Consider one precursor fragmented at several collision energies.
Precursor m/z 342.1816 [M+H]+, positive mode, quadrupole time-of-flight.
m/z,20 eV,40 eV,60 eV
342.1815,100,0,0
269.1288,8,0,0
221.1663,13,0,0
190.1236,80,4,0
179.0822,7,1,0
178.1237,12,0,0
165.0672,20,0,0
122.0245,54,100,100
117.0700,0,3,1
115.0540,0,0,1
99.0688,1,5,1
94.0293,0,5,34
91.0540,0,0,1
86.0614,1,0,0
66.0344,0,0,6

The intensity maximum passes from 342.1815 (C19H24N3O3+) at low energy to 122.0245 (C6H4NO2+) at high energy.
{"fragments": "221.1663 C13H21N2O+; 190.1236 C12H16NO+; 178.1237 C11H16NO+; 165.0672 C8H9N2O2+; 122.0245 C6H4NO2+; 94.0293 C5H4NO+", "formula": "C19H23N3O3", "smiles": "CN(CC1OCCN(C)C1c1ccccc1)C(=O)c1ccc(O)nc1"}
